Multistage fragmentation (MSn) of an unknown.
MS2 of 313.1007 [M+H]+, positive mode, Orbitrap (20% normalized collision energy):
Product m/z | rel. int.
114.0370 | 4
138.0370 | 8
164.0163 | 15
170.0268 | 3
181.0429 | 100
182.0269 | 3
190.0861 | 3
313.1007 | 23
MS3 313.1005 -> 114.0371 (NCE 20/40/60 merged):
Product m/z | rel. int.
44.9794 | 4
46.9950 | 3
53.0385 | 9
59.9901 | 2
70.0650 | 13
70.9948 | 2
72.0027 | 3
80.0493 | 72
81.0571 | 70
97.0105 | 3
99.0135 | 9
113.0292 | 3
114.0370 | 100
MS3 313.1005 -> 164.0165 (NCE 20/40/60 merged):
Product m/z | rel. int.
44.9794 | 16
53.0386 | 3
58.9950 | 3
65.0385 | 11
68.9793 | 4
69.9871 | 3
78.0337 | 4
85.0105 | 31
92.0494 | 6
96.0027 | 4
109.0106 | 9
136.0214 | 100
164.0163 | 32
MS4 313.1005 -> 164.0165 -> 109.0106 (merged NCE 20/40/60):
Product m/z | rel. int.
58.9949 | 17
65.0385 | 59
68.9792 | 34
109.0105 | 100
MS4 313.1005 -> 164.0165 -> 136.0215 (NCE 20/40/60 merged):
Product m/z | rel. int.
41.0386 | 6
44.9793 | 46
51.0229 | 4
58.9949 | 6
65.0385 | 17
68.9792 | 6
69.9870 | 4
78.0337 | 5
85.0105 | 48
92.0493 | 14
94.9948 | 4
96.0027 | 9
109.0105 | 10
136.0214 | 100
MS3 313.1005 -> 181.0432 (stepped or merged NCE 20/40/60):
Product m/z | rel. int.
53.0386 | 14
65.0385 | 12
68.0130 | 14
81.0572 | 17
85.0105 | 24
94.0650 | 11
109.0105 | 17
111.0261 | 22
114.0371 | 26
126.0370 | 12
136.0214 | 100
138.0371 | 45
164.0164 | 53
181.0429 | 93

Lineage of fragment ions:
C17H17N2O2S+ -(C9H11NO)-> C8H6NOS+ -(C2HNO)-> C6H5S+
C17H17N2O2S+ -(C9H11NO)-> C8H6NOS+ -(CO)-> C7H6NS+
C17H17N2O2S+ -(C9H8O)-> C8H9N2OS+
Formula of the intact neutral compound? C17H16N2O2S
Title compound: 2-(4-METHYLPHENYL)-N-[3-(5-METHYLTHIOPHEN-2-YL)-1,2-OXAZOL-5-YL]ACETAMIDE
Enter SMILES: Cc1ccc(CC(=O)Nc2cc(-c3ccc(C)s3)no2)cc1
